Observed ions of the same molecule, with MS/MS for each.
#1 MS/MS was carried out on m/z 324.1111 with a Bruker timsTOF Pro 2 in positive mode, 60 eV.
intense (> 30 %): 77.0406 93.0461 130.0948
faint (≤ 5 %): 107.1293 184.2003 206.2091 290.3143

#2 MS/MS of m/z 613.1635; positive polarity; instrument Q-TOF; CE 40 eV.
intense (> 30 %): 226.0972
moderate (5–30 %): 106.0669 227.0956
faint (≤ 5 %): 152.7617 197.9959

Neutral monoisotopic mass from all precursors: 306.0773 from 324.1111 as [M+NH4]+; 306.0781 from 613.1635 as [2M+H]+.
Question: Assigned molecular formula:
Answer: C13H14N4O3S
Question: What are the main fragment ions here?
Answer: from the [M+NH4]+ precursor, 93.0461 C5H5N2+
Question: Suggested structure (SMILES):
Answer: Cc1cnc(C(=O)Nc2ccc(CS(N)(=O)=O)cc2)cn1
Question: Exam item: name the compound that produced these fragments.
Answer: 5-methyl-N-[4-(sulfamoylmethyl)phenyl]pyrazine-2-carboxamide
